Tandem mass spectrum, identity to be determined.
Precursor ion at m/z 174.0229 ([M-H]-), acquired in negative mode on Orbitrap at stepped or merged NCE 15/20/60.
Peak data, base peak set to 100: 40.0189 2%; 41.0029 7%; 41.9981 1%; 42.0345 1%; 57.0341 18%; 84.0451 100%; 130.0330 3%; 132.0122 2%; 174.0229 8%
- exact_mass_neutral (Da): 175.0303
- Precursor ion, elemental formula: C6H8NO3S-
- Which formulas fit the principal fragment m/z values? 130.0330 C5H8NOS-; 84.0451 C4H6NO-; 57.0341 C3H5O-; 41.0029 C2HO-
- Label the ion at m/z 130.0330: C5H8NOS-
- Which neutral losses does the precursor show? CO2 (carbon dioxide) to 130.0330
- Proposed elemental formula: C6H9NO3S
- Compute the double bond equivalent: 3
- Which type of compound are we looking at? Carboxylic acids and derivatives / Amino acids, peptides, and analogues
- Substructure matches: carboxylic acid, amide, thioether
- Suggested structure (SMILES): S1CC(C(=O)O)N(C(C)=O)C1
